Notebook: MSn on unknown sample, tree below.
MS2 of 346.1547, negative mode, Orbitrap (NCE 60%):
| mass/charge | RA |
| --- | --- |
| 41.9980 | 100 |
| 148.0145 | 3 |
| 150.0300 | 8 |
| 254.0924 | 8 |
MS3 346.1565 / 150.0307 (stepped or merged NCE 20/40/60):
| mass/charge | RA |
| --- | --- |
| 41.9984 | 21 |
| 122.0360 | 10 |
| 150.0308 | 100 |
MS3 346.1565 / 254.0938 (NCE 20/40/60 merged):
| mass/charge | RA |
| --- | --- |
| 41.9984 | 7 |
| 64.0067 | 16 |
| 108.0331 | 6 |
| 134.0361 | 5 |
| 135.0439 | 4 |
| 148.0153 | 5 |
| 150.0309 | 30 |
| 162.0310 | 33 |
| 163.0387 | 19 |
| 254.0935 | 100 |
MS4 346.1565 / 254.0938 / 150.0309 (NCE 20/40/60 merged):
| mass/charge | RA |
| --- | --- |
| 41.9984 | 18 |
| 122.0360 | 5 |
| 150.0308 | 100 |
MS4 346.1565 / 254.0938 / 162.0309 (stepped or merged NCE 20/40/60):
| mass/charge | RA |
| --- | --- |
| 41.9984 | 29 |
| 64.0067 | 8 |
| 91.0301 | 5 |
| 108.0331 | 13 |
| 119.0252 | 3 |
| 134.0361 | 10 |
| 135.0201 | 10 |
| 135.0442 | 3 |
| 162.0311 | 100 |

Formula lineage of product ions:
C21H20N3O2-, minus C15H16 gives C6H4N3O2-
C21H20N3O2-, minus C7H8 gives C14H12N3O2-, minus C8H8 gives C6H4N3O2-
C21H20N3O2-, minus C7H8 gives C14H12N3O2-, minus C7H8 gives C7H4N3O2-
Adduct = [M-H]-
Formula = C21H21N3O2
Smiles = Cc1ccccc1C1NC(=O)NC2=C1C(=O)N(CCc1ccccc1)C2
